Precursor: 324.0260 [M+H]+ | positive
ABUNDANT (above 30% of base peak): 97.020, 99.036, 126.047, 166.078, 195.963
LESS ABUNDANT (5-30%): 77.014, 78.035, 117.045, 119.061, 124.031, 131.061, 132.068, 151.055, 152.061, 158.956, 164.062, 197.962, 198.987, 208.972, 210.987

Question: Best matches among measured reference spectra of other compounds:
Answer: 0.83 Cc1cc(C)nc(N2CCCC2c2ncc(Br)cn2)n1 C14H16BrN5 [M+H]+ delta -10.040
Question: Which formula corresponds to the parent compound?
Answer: C12H11BrFN5
Question: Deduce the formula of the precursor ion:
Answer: C12H12BrFN5+
Question: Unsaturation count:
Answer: 9
Question: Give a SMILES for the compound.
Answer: Fc1cnc(N2CCCC2c2ncc(Br)cn2)nc1
Question: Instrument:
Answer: Bruker timsTOF Pro 2
Question: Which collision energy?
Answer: 60 eV
Question: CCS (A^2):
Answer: 159.3
